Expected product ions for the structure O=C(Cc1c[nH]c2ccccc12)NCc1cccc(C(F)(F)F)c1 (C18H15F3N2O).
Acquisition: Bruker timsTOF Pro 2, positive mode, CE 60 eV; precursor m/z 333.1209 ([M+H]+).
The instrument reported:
idx;MZ;Int.
1;77.039;94
2;103.055;183
3;109.046;254
4;117.058;56
5;119.030;47
6;128.050;43
7;130.066;999
8;139.037;38
9;159.042;401
